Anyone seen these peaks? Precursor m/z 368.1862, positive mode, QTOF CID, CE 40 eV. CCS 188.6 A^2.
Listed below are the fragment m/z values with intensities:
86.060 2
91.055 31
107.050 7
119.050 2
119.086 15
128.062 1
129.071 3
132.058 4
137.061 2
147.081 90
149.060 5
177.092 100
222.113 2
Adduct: [M+H]+. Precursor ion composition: C22H26NO4+. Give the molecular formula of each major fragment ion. 177.092 C11H13O2+; 149.060 C9H9O2+; 147.081 C10H11O+; 132.058 C9H8O+; 119.086 C9H11+; 107.050 C7H7O+; 91.055 C7H7+. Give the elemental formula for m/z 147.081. C10H11O+. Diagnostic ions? 91.055 = benzyl/tropylium. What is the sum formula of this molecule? C22H25NO4. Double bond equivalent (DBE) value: 11. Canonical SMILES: CC(C)(C(=O)NC1CCCOc2ccccc21)c1ccc2c(c1)OCCO2.
